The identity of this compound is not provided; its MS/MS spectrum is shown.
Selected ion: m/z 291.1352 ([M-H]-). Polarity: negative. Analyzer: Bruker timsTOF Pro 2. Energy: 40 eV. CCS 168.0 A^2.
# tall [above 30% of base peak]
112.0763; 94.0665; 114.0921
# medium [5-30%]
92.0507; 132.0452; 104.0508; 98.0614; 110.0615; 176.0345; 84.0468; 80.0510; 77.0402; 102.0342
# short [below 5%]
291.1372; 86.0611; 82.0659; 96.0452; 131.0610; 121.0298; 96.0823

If [M-H]- is correct, the neutral compound is 291.1352 + 1.0073 = 292.1425 Da.
Of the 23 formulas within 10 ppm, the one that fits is C15H20N2O4 (+0.6 ppm, RDBE 7).
Main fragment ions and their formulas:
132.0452 C8H6NO-, loss of C7H13NO3
114.0921 C6H12NO-, loss of C9H7NO3
112.0763 C6H10NO-, loss of C9H9NO3
94.0665 C6H8N-, loss of C9H11NO4
92.0507 C6H6N-, loss of C9H13NO4
Structural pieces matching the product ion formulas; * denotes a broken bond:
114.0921 *N1CCCC(O)C1C
112.0763 *N1CCCC(O)C1C
94.0665 *C1CCCN(*)C1C
Note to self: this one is CC1C(O)CCCN1C(=O)NCc1cccc(C(=O)O)c1, C15H20N2O4.
